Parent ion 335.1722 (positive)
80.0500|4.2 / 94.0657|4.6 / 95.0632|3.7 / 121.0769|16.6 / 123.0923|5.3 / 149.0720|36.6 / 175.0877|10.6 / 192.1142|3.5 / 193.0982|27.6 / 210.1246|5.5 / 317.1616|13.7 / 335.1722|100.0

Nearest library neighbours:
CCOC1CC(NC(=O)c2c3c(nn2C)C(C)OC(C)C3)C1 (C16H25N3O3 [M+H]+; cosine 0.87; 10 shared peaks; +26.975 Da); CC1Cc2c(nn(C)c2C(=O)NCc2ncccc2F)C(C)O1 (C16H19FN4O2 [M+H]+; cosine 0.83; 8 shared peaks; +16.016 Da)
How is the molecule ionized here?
[M+H]+
How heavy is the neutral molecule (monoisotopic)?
334.1641
Based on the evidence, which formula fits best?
C16H22N4O4
List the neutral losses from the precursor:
H2O (water) to 317.1616
SMILES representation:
COCc1nocc1CNC(=O)c1c2c(nn1C)C(C)OC(C)C2
Which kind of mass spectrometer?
Bruker timsTOF Pro 2
CE:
stepped 20/40/60 eV
CCS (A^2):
179.7
